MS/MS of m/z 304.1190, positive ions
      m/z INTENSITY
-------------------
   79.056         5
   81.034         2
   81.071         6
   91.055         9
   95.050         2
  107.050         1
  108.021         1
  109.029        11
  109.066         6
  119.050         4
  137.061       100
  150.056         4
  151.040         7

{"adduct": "[M+H]+", "formula": "C16H17NO5", "groups": "carboxylic acid, amide, methoxy, benzene ring, furan", "smiles": "CCCc1occc1C(=O)Nc1ccc(C(=O)O)c(OC)c1", "name": "2-methoxy-4-(2-propylfuran-3-amido)benzoic acid", "instrument": "Bruker timsTOF Pro 2", "collision_energy": "40 eV", "ccs": "284.1"}
